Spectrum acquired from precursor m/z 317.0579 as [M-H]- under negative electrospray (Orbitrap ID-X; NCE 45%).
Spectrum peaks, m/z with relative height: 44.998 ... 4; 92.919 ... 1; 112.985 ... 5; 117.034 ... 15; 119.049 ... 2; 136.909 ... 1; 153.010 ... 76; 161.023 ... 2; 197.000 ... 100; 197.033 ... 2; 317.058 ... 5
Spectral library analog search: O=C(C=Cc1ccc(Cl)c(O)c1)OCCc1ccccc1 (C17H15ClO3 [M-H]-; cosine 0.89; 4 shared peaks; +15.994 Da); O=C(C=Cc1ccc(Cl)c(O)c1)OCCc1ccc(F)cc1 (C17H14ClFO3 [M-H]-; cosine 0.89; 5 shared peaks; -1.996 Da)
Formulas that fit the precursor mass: C17H15ClO4 (-2.2 ppm), C16H15FN2S2 (-2.8 ppm), C8H14ClF3N6S (+3.3 ppm), C9H15N6O3PS (-3.8 ppm); 39 CHNOPSFCl formulas within 5 ppm
Molecular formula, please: C17H15ClO4
Degrees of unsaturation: 10
Compound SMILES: O=C(C=Cc1ccc(Cl)c(O)c1)OCCc1cccc(O)c1
